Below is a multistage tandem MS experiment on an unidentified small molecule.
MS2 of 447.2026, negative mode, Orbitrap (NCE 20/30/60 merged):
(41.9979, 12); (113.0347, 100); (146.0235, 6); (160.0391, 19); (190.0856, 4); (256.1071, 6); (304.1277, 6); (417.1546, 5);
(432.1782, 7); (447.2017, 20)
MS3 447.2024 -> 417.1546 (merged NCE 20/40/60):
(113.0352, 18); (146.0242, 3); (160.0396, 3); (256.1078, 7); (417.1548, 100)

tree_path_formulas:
C25H27N4O4- -(C2H6)-> C23H21N4O4-
1. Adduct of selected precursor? [M-H]-
2. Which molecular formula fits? C25H28N4O4
3. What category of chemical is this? Carboxylic acids and derivatives
4. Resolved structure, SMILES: c1cccc2[nH]cc(CCNC(=O)C(C)NC(=O)c3cc4c(OC)ccc(OC)c4n3C)c12
